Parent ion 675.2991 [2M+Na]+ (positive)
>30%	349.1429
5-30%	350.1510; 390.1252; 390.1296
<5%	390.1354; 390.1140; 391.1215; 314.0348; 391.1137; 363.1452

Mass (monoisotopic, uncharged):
326.1543
Composition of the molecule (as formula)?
C18H19FN4O
Deduce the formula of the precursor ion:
C36H38F2N8NaO2+
Instrument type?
Bruker timsTOF Pro 2
Collision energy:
40 eV
Collision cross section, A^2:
256.0
